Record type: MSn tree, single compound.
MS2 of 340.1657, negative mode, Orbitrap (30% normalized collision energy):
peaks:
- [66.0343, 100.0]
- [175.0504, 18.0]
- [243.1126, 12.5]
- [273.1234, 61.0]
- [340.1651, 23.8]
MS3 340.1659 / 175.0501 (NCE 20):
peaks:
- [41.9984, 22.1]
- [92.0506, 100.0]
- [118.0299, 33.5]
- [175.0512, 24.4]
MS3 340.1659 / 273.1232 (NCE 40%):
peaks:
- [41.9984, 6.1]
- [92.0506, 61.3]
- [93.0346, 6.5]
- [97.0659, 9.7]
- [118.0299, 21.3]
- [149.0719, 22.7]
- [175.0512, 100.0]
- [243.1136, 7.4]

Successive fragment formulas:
C19H22N3O3-, minus C10H15NO gives C9H7N2O2-
C19H22N3O3-, minus C4H5N gives C15H17N2O3-
Adduct: [M-H]-
Formula: C19H23N3O3
Name: N-methyl-3-({[4-(1H-pyrrol-1-yl)tetrahydro-2H-pyran-4-yl]acetyl}amino)benzamide
Smiles: O=C(NC)c1cccc(NC(=O)CC2(n3cccc3)CCOCC2)c1
